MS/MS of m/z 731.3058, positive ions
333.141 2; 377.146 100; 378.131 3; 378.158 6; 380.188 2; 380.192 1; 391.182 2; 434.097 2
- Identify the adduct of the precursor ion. [2M+Na]+
- From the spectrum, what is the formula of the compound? C20H22N2O4
- Instrument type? Bruker timsTOF Pro 2
- Energy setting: 40 eV
